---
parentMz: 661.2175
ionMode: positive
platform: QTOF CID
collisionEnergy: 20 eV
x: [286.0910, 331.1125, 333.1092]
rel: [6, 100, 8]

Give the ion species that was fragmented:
[2M+H]+
So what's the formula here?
C14H19FN2O4S
Any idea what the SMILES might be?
COCC1(C(N)=O)CCCN1S(=O)(=O)c1ccc(C)cc1F
